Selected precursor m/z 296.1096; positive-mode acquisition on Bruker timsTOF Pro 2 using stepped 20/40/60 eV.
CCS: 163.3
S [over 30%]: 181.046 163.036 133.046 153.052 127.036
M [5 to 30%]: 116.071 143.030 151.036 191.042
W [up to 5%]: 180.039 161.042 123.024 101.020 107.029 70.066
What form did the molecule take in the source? [M+H]+
Which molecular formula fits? C15H15F2NO3
Can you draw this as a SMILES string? O=C(O)CN(C(=O)C1CC1c1ccc(F)cc1F)C1CC1
